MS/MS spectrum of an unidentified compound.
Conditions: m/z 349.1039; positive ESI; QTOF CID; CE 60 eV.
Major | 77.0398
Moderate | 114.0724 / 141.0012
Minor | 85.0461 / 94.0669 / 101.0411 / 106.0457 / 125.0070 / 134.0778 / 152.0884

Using [M+H]+, the arithmetic 349.1039 - 1.0073 gives 348.0966 Da for M.
formula_candidates=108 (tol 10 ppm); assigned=C14H18F2N2O4S; error=+3.1 ppm; rdbe=6
Product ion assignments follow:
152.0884 C6H12F2NO+, loss of C8H7NO3S
114.0724 C6H9FN+, loss of C8H10FNO4S
77.0398 C3H6FO+, loss of C11H13FN2O3S
Everything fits O=C(CNS(=O)(=O)c1ccccc1)N1CCC(F)(F)C(CO)C1, a C14H18F2N2O4S molecule.
